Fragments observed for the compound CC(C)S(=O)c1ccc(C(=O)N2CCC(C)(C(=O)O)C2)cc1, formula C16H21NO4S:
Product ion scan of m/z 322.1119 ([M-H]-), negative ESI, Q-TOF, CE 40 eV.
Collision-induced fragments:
Ion m/z	norm. int.	Ion
180.012	100	C8H6NO2S-
148.040	54
236.075	43	C12H14NO2S-
168.013	21	C7H6NO2S-
235.068	17	C12H13NO2S-
164.018	16	C8H6NOS-
125.006	11	C6H5OS-
153.001	10	C7H5O2S-
128.071	9	C6H10NO2-
108.002	5
91.017	5	C6H3O-
280.064	5	C13H14NO4S-
